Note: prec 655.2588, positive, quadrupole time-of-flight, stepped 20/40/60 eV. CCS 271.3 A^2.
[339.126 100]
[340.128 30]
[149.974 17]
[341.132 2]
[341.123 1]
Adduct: [2M+Na]+
Neutral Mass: 316.1358
Formula: C16H20N4OS
Groups: urea; benzene ring
Smiles: CN(C(=O)Nc1nncs1)C1CCC(c2ccccc2)CC1
